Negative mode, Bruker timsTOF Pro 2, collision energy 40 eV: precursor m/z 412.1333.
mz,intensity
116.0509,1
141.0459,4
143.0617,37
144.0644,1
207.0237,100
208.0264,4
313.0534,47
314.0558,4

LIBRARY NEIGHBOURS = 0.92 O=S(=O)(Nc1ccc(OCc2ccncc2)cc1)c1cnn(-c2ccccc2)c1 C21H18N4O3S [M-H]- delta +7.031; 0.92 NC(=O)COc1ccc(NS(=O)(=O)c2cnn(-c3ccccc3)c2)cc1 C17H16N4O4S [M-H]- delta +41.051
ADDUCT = [M-H]-
CANDIDATE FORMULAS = C21H23N3O4S (-0.8 ppm), C14H26ClFN5O4P (+2.6 ppm), C22H19N7S (-4.1 ppm), C20H26Cl2FN3O (-7.6 ppm); 158 CHNOPSFCl formulas within 10 ppm
FORMULA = C21H23N3O4S
FRAGMENTS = 143.0617 C9H7N2-, 141.0459 C9H5N2-
RDBE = 12
SMILES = O=S(=O)(Nc1ccc(OCC2CCOCC2)cc1)c1cnn(-c2ccccc2)c1
